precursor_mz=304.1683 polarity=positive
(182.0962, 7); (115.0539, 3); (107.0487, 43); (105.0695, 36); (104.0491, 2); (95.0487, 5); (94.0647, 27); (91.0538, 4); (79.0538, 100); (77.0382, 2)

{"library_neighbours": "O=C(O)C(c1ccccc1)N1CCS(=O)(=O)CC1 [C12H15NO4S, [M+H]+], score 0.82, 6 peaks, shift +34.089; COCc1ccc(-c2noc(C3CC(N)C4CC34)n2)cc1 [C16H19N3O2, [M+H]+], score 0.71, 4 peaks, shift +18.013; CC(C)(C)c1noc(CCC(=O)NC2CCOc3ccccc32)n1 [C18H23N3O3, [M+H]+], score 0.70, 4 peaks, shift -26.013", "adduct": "[M+H]+", "formula": "C21H21NO", "diagnostic_ions": "91.0538 = benzyl/tropylium, 77.0382 = phenyl", "smiles": "OC(CC(Nc1ccccc1)c1ccccc1)c1ccccc1", "name": "3-Anilino-1,3-diphenyl-1-propanol", "instrument": "Orbitrap ID-X", "collision_energy": "NCE 60"}
